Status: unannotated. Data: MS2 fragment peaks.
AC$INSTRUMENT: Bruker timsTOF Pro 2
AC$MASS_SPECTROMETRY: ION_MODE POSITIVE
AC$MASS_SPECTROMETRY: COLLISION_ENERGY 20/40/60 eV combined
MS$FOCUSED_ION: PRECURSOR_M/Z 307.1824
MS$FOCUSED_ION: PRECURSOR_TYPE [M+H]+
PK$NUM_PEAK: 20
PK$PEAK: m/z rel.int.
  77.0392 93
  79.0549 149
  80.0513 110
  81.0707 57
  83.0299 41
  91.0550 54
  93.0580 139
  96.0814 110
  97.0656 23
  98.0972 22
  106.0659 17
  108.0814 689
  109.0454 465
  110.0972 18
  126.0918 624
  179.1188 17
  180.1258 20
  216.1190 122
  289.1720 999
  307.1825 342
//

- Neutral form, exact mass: 306.1744
- Calculated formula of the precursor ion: C17H24FN2O2+
- Peak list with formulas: 289.1720 C17H22FN2O+; 126.0918 C7H12NO+; 109.0454 C7H6F+; 96.0814 C6H10N+; 81.0707 C6H9+
- Assignment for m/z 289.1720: C17H22FN2O+
- Neutral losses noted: H2O (water) to 289.1720
- Fingerprint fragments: 109.0454 = fluorobenzyl
- What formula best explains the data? C17H23FN2O2
- From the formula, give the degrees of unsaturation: 7
- Groups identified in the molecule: amide; alcohol; tertiary amine; benzene ring; pyrrolidine; aryl fluoride
- Proposed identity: N-ethyl-N-[(3-fluorophenyl)methyl]-2-{7-hydroxy-5-azaspiro[2.4]heptan-5-yl}acetamide
- Connectivity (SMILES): CCN(Cc1cccc(F)c1)C(=O)CN1CC(O)C2(CC2)C1
